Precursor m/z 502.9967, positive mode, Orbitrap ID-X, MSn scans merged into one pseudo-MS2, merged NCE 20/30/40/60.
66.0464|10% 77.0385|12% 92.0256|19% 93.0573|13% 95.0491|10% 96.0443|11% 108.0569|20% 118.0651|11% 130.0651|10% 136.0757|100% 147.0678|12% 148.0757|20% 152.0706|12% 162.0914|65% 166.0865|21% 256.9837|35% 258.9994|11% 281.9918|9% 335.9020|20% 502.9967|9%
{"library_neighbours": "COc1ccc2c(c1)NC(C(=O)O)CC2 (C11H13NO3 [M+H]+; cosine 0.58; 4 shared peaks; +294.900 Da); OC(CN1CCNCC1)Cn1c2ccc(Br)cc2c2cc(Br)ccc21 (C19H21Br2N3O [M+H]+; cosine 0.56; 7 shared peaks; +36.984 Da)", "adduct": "[M+H]+", "formula": "C22H20Br2N2O2", "name": "P7C3-OMe", "smiles": "COc1cccc(NCC(O)Cn2c3ccc(Br)cc3c3cc(Br)ccc32)c1"}
